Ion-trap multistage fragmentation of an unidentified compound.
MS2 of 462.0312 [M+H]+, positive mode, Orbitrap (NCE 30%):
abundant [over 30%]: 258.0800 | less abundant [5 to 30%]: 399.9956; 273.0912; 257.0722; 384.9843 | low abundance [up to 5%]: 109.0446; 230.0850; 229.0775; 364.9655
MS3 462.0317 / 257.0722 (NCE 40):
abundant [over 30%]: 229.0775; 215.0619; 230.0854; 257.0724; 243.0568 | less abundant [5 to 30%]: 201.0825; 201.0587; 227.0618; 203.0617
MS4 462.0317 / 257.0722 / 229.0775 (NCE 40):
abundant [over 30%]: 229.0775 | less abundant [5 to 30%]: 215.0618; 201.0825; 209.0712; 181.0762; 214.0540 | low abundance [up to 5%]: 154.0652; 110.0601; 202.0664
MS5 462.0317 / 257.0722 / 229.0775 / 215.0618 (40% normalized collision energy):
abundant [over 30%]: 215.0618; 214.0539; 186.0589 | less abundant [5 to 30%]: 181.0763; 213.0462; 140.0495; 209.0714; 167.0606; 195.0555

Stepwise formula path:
C16H18FIN3O4+, minus C2H8INO2 gives C14H10FN2O2+, minus CO gives C13H10FN2O+, minus CH2 gives C12H8FN2O+
Give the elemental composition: C16H17FIN3O4. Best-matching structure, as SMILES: Cc1cc(C(=O)NOCCO)c(Nc2ccc(I)cc2F)n(C)c1=O.
